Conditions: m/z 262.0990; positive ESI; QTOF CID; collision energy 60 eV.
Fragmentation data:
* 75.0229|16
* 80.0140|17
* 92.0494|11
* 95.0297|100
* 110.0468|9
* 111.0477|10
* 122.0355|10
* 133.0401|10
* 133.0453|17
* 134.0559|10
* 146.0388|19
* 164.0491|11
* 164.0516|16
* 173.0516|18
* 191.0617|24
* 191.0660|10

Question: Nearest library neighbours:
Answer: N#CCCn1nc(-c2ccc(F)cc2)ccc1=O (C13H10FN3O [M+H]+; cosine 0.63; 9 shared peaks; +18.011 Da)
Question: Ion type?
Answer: [M+H]+
Question: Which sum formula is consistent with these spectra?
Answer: C13H12FN3O2
Question: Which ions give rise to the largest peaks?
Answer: 191.0617 C10H8FN2O+, 173.0516 C10H6FN2+, 133.0401 C7H5N2O+, 110.0468 C5H6N2O+, 95.0297 C6H4F+, 75.0229 C6H3+
Question: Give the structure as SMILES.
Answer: NC(=O)CCn1nc(-c2ccc(F)cc2)ccc1=O
